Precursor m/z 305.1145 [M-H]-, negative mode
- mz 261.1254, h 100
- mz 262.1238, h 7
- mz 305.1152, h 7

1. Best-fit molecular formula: C15H18N2O5
2. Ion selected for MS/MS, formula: C15H17N2O5-
3. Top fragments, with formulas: 261.1254 C14H17N2O3-
4. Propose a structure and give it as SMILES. O=C(O)c1cccc(C(=O)NC2CCOC3(CCOC3)C2)n1
5. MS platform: Bruker timsTOF Pro 2
6. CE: 20 eV
7. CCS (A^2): 174.9
